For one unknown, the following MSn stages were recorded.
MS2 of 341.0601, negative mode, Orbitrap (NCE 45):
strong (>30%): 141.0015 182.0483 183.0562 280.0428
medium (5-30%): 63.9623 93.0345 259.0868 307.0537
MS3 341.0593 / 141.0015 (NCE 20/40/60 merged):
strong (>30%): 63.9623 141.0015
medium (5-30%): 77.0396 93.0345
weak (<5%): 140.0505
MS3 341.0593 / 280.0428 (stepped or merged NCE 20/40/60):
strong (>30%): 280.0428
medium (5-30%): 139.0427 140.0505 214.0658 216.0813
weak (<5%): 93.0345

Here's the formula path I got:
C17H13N2O4S-, minus C11H8N2O2 gives C6H5O2S-
C17H13N2O4S-, minus CH3NO2 gives C16H10NO2S-
ADDUCT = [M-H]-
FORMULA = C17H14N2O4S
CLASS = Benzenoids > Benzene and substituted derivatives > Sulfanilides
SMILES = O=C(C=CC#Cc1cccc(NS(=O)(=O)c2ccccc2)c1)NO
NAME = oxamflatin
